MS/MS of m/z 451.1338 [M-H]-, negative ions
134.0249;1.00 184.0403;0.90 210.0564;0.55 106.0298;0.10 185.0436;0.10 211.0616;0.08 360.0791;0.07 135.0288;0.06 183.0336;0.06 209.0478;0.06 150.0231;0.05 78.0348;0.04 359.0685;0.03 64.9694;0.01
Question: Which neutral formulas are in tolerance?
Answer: C14H20ClF3N10O2 (-0.1 ppm), C24H24N2O5S (+1.1 ppm), C16H35Cl2N2O4PS (-4.7 ppm), C15H21N10O5P (-5.1 ppm), C16H31ClF2N2O4S2 (+6.4 ppm); 293 CHNOPSFCl formulas within 10 ppm
Question: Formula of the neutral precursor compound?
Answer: C24H24N2O5S
Question: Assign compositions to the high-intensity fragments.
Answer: 360.0791 C17H16N2O5S-, 210.0564 C13H8NO2-, 150.0231 C4H8NO3S-, 134.0249 C7H4NO2-, 106.0298 C6H4NO-
Question: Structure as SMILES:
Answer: O=C(Nc1ccc(OCc2ccccc2)cc1)c1cccc(S(=O)(=O)N2CCOCC2)c1
Question: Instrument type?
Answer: Bruker timsTOF Pro 2
Question: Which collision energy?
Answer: 60 eV
Question: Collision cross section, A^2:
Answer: 222.1
